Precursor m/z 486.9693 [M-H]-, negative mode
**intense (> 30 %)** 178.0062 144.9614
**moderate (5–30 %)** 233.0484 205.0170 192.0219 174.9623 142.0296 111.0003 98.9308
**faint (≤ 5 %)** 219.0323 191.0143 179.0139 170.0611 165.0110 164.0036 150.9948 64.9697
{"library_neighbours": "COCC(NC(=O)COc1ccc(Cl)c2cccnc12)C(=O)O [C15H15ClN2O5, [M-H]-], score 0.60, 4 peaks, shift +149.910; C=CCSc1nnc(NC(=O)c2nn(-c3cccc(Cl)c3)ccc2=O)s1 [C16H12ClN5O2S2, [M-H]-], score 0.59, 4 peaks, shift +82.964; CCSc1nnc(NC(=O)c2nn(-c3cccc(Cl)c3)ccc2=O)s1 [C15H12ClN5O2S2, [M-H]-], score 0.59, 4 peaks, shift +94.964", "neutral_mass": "487.9767", "formula": "C19H15Cl3N2O5S", "name": "Vonafexor", "smiles": "O=C(O)c1cc2c(Cl)c(N3CCN(S(=O)(=O)c4c(Cl)cccc4Cl)CC3)ccc2o1", "instrument": "Orbitrap ID-X", "collision_energy": "NCE 60"}
